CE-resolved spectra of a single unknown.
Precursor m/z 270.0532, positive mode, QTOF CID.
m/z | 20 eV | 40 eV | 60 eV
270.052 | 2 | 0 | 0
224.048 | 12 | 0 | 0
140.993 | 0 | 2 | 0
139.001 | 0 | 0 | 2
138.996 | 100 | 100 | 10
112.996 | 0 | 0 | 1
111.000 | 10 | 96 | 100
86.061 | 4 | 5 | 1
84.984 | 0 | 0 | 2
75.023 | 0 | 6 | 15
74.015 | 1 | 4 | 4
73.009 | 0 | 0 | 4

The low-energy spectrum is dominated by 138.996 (C7H4ClO+), the high-energy spectrum by 111.000 (C6H4Cl+).
Adduct: [M+H]+
Fragments: 224.048 C11H11ClNO2+, 138.996 C7H4ClO+, 111.000 C6H4Cl+, 75.023 C6H3+
Formula: C12H12ClNO4
Smiles: O=C(O)C1COCCN1C(=O)c1cccc(Cl)c1
